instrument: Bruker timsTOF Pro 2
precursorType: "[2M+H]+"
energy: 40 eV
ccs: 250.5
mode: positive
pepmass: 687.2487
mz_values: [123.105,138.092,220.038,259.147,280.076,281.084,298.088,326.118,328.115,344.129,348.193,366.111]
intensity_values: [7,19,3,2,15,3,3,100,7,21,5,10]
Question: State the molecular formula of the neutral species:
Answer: C14H21N3O5S
Question: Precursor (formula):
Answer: C28H43N6O10S2+
Question: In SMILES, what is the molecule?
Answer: CCOC(=O)c1cn[nH]c1S(=O)(=O)N1CCC2CCC(O)C1C2
